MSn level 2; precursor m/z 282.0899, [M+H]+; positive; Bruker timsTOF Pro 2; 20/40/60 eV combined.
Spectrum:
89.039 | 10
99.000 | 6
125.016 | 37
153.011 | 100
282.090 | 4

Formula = C14H16ClNO3
Rdbe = 7
Groups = carboxylic acid; amide; benzene ring; aryl chloride
Smiles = Cc1cccc(C(=O)N(CC(=O)O)CC2CC2)c1Cl
Name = 2-[1-(2-chloro-3-methylphenyl)-N-(cyclopropylmethyl)formamido]acetic acid
